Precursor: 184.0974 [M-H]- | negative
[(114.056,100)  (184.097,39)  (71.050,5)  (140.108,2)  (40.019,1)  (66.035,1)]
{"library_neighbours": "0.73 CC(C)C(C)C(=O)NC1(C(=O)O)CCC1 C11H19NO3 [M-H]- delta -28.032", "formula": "C9H15NO3", "fragments": "114.056 C5H8NO2-, 71.050 C4H7O-", "smiles": "CC(C)C(=O)N1CCCC1C(=O)O", "instrument": "Orbitrap ID-X, MSn scans merged into one pseudo-MS2", "collision_energy": "NCE 20/30/40/60 merged"}
